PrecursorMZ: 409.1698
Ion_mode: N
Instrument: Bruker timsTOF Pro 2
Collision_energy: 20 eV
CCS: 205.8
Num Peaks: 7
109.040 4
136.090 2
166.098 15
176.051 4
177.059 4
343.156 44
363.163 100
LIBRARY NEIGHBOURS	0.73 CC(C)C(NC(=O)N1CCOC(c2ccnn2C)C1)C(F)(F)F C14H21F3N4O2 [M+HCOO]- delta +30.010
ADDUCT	[M+HCOO]-
NEUTRAL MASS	364.1711
CANDIDATE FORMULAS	C13H28N6O2S2 (+0.2 ppm), C18H22F2N4O2 (+1.4 ppm), C20H28O4S (+2.1 ppm), C13H25FN6O3S (+6.3 ppm), C10H23F3N6O5 (+9.3 ppm); 65 CHNOPSFCl formulas within 10 ppm
FORMULA	C18H22F2N4O2
NEUTRAL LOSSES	CH2O2 (formic acid from the adduct) to 363.163
GROUPS	urea; benzene ring; morpholine; pyrazole; aryl fluoride
SMILES	n1cc(C2CN(C(=O)NC(CC)c3ccc(F)cc3F)CCO2)cn1C
